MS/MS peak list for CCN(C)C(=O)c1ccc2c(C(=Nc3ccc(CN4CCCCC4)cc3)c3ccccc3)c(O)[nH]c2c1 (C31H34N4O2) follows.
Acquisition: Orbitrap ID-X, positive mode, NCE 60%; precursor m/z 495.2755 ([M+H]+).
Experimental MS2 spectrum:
58.0287 [1000]  86.0599 [884]  104.0494 [503]  192.0809 [69]  193.0887 [36]  194.0965 [35]  204.0808 [21]  220.0760 [257]  221.0837 [219]  222.0916 [64]  246.0554 [42]  248.0708 [438]  249.0784 [79]  279.1496 [41]  281.1202 [55]  307.1445 [527]  324.1258 [31]  367.1801 [33]
